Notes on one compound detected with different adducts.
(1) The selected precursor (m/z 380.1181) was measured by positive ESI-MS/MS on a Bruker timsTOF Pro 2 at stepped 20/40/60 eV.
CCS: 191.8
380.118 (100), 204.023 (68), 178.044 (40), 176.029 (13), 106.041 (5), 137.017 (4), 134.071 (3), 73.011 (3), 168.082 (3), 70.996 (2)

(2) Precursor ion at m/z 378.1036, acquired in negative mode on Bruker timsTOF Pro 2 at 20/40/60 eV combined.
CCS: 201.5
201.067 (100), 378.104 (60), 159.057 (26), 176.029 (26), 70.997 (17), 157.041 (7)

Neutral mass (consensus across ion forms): 379.1108 from 380.1181 as [M+H]+, 379.1109 from 378.1036 as [M-H]-
FORMULA: C19H17N5O2S
FRAGMENTS: from the [M+H]+ precursor, 204.023 C9H6N3OS+, 178.044 C8H8N3S+, 176.029 C8H6N3S+
SMILES: Cc1nc(-c2ncccn2)sc1C(=O)Nc1ccc2c(c1)CCCC(=O)N2
